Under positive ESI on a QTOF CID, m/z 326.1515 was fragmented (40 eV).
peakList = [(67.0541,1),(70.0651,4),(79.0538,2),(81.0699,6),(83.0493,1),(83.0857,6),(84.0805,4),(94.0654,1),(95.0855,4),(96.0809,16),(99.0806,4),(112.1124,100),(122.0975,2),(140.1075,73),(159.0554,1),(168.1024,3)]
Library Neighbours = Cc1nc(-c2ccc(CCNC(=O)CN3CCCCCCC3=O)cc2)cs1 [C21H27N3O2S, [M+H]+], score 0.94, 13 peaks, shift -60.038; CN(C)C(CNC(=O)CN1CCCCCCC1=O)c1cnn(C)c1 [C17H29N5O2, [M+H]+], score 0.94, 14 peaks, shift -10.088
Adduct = [M+H]+
Formula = C18H19N3O3
Fragments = 140.1075 C8H14NO+, 112.1124 C7H14N+, 96.0809 C6H10N+, 83.0857 C6H11+, 81.0699 C6H9+
Smiles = O=C1CCCCCCN1Cc1nc(-c2cc3ccccc3o2)no1
Name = 1-{[3-(1-benzofuran-2-yl)-1,2,4-oxadiazol-5-yl]methyl}azocan-2-one
